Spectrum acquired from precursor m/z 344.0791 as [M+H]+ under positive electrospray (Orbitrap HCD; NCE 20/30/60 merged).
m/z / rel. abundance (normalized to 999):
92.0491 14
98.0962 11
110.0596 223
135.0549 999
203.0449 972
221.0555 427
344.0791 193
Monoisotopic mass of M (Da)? 343.0724
Main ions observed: 203.0449 C10H7N2O3+; 135.0549 C7H7N2O+
Formula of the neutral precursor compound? C17H14ClN3O3
Molecular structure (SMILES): Cc1ccn2c(=O)c(C(=O)NCc3ccccc3Cl)c(O)nc2c1
